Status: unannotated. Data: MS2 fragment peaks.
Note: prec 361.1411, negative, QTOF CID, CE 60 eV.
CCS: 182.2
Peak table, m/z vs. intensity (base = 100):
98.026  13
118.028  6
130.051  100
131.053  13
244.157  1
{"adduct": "[M-H]-", "formula": "C18H22N2O6", "smiles": "COc1ccc(CN2CC(C(=O)N3CCOC(C(=O)O)C3)CC2=O)cc1"}
